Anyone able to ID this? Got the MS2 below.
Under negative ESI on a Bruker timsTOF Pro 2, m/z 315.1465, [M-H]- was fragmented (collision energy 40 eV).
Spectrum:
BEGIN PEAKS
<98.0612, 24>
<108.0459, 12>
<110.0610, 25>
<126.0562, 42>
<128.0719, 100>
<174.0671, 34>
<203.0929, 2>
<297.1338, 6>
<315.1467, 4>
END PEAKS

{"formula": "C16H20N4O3", "smiles": "Cc1ccc(-c2noc(NCC3(C(N)=O)CCOCC3)n2)cc1", "name": "4-({[3-(4-methylphenyl)-1,2,4-oxadiazol-5-yl]amino}methyl)oxane-4-carboxamide"}
